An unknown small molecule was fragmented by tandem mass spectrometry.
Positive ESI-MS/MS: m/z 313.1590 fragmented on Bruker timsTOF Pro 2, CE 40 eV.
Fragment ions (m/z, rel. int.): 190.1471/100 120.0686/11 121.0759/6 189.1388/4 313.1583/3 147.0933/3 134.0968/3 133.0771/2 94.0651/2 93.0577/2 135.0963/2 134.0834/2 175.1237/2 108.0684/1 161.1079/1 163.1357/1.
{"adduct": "[M+H]+", "formula": "C15H24N2O3S", "groups": "methoxy; aniline nitrogen; sulfonamide; benzene ring; piperidine", "name": "2-methoxy-N-[3-(4-methylpiperidin-1-yl)phenyl]ethane-1-sulfonamide", "smiles": "COCCS(=O)(=O)Nc1cccc(N2CCC(C)CC2)c1"}
